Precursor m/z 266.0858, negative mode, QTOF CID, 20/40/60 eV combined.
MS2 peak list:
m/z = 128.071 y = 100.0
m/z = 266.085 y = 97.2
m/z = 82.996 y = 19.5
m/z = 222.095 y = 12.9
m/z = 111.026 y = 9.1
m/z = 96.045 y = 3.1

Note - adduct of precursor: [M-H]-. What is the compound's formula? C13H17NO3S. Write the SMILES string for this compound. O=C(O)C1CCN(C(=O)CCc2cccs2)CC1. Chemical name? 1-[3-(thiophen-2-yl)propanoyl]piperidine-4-carboxylic acid.
